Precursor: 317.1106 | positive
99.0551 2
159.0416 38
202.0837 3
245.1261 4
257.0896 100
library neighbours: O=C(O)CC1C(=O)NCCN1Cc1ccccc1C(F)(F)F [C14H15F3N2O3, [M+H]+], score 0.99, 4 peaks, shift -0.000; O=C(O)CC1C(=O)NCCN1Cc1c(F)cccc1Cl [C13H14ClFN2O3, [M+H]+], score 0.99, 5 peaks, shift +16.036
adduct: [M+H]+
formula: C14H15F3N2O3
rdbe: 7
groups: carboxylic acid; lactam; tertiary amine; benzene ring; piperazine; trifluoromethyl
smiles: O=C(O)CC1C(=O)NCCN1Cc1cccc(C(F)(F)F)c1
instrument: Orbitrap ID-X
collision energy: 30% (normalized)
